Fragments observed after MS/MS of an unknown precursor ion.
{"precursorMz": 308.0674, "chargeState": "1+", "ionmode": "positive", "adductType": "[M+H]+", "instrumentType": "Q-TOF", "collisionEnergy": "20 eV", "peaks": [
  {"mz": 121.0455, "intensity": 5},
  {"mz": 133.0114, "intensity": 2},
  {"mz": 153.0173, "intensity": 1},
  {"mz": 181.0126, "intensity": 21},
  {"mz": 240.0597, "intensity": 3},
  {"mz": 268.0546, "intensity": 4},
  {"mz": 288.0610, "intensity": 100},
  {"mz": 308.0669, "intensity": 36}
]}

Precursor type [M+H]+; M(neutral) = 308.0674 - 1.0073 = 307.0601 Da.
62 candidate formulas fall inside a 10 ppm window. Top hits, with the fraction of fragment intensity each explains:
C11H12F3N3O2S -0.4 ppm, 100%
C6H13ClF3N7S +2.4 ppm, 100%
C14H11F2N3OS +3.4 ppm, 100%
Fragment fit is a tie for C14H11F2N3OS and C11H12F3N3O2S. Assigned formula C14H11F2N3OS (+3.4 ppm, RDBE 10).
Reading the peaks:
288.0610 C14H11FN3OS+, loss of hydrogen fluoride (FH)
268.0546 C14H10N3OS+, loss of F2H2
Substructure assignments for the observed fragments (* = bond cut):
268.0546 *C(*)Oc1ccccc1-c1csc(-c2cnn(C)c2)n1
Record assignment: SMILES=Cn1cc(-c2nc(-c3ccccc3OC(F)F)cs2)cn1; formula=C14H11F2N3OS
